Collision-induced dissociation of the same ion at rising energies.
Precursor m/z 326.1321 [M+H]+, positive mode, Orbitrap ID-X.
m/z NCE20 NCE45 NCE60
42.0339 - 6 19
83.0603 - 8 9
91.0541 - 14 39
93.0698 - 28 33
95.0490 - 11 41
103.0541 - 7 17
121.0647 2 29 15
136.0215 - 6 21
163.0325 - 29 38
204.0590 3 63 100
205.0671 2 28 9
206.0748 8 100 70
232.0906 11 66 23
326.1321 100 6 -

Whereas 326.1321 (C18H20N3OS+) is the most intense fragment under gentle conditions, 204.0590 (C10H10N3S+) prevails under harsh ones.
{"fragments": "232.0906 C12H14N3S+, 206.0748 C10H12N3S+, 204.0590 C10H10N3S+, 121.0647 C8H9O+, 103.0541 C8H7+, 95.0490 C6H7O+, 93.0698 C7H9+, 91.0541 C7H7+", "formula": "C18H19N3OS", "smiles": "Cc1cccc(-n2c(C)nnc2SCCOc2ccccc2)c1"}
